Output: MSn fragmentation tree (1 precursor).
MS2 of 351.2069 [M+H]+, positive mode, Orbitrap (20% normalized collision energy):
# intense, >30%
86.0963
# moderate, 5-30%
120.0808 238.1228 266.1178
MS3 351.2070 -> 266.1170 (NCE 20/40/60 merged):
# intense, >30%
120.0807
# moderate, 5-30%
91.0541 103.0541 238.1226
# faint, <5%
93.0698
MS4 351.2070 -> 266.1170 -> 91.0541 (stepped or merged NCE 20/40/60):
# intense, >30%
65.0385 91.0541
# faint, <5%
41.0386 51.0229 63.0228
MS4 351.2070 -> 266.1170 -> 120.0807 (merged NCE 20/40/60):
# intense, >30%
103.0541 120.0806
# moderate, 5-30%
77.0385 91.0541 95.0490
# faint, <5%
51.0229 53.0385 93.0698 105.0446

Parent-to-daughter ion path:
C22H27N2O2+ -(C5H11N)-> C17H16NO2+ -(C10H9NO2)-> C7H7+
C22H27N2O2+ -(C5H11N)-> C17H16NO2+ -(C9H6O2)-> C8H10N+
Determine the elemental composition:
C22H26N2O2
Propose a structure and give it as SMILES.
O=C(Cc1ccccc1)NC(Cc1ccccc1)C(=O)N1CCCCC1
